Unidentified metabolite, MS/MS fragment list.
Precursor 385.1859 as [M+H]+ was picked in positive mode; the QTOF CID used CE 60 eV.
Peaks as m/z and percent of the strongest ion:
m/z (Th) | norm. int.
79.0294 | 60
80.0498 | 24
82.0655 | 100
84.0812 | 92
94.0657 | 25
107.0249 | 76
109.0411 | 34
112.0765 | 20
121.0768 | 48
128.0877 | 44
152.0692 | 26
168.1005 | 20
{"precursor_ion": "C18H24F3N4O2+", "fragments": "152.0692 C6H9F3N+, 128.0877 C7H11FN+, 84.0812 C5H10N+, 82.0655 C5H8N+, 79.0294 C4H3N2+", "diagnostic_ions": "84.0812 = tetrahydropyridinium (piperidine type)", "formula": "C18H23F3N4O2", "smiles": "FC(F)(F)C1CCN(C(=O)C2CCN(c3oc(C)nc3C#N)CC2)C1(C)C"}
